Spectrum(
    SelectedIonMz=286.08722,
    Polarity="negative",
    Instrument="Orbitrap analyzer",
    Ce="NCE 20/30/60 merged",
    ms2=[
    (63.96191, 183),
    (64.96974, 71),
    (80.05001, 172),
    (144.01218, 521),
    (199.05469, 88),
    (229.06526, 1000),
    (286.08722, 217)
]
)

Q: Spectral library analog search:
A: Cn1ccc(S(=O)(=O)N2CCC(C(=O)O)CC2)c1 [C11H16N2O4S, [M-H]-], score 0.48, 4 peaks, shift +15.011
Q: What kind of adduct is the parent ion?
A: [M-H]-
Q: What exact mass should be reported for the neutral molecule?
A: 287.0940
Q: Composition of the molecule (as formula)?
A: C11H17N3O4S
Q: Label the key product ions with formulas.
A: 229.06526 C9H13N2O3S-; 199.05469 C8H11N2O2S-; 144.01218 C5H6NO2S-; 80.05001 C5H6N-; 64.96974 HO2S-; 63.96191 O2S-
Q: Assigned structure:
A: N1(S(=O)(=O)c2cc(C(=O)NC)n(C)c2)CC(CO)C1
